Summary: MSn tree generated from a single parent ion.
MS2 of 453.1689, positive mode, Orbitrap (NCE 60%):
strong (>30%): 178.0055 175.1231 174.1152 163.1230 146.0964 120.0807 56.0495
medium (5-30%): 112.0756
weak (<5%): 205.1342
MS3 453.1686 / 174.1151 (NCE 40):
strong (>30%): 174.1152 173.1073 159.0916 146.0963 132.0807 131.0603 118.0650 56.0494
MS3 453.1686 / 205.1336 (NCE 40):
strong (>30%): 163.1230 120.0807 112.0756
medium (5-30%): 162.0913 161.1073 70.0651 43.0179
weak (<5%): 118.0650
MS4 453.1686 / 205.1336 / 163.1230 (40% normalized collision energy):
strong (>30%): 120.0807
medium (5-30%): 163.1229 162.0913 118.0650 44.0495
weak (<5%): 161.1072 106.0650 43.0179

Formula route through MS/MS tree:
C24H26ClN4O3+, minus C13H12ClN2O3 gives C11H14N2+
C24H26ClN4O3+, minus C12H9ClN2O2 gives C12H17N2O+, minus C2H2O gives C10H15N2+
Adduct	[M+H]+
Formula	C24H25ClN4O3
Smiles	C(NC(=O)c1c(-c2ccccc2Cl)noc1C)c1ccccc1N1CCN(C(C)=O)CC1
